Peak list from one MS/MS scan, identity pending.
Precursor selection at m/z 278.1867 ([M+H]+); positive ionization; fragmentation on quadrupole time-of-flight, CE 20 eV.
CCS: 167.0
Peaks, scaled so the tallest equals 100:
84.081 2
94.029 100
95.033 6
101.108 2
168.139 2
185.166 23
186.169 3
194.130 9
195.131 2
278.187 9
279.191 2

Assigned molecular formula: C15H23N3O2
Anyone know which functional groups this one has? amide; piperidine
Tentative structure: CC(C)CC(=O)N1CCC(NC(=O)c2cc[nH]c2)CC1
